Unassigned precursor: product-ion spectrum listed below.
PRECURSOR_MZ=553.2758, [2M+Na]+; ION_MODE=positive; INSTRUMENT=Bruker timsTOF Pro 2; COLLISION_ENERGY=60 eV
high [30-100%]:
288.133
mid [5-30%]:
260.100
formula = C13H19N3O3
groups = ester; amide; pyrazole
smiles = CCOC(=O)c1cn(C)nc1NC(=O)CC1CCC1
